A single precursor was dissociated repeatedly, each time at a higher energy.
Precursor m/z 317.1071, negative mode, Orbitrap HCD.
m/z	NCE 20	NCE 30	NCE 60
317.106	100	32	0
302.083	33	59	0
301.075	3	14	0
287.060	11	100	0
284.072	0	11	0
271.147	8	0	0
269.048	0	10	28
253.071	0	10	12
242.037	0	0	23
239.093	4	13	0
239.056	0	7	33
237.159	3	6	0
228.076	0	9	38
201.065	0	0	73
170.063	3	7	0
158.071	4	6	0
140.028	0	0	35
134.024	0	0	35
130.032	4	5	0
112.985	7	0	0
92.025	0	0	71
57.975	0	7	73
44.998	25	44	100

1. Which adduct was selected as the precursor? [M-H]-
2. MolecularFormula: C15H18N4O2S
3. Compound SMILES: COc1ccc(NC(C)=O)cc1Nc1nc(SC)ncc1C
